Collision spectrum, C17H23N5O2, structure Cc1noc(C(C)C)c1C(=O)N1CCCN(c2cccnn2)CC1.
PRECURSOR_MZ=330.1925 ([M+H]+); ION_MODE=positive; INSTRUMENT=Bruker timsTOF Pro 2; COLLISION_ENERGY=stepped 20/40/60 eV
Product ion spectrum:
330.1909 <1000> <C17H24N5O2+>
300.1764 <97>
300.1715 <73>
245.1286 <112>
179.1195 <85>
162.0931 <244>
152.0680 <97>
111.0795 <83>
105.0450 <81> <C6H5N2+>
CCS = 173.8
